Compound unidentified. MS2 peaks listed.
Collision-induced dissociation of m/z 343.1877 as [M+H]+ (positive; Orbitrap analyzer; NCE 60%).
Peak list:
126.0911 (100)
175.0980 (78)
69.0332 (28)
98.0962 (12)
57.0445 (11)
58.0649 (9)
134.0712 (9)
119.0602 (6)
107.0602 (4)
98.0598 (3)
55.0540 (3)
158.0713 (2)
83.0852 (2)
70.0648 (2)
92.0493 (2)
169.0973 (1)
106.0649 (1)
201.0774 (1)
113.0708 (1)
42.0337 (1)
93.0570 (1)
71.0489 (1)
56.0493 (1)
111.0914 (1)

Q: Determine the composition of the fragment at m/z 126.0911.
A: C7H12NO+
Q: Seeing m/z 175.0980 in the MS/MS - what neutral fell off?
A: C8H12N2O2
Q: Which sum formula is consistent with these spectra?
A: C17H22N6O2
Q: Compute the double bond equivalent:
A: 10
Q: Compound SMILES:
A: Cc1nc(-c2cccc(NC(=O)NC(C)CN3CCCC3=O)c2)n[nH]1
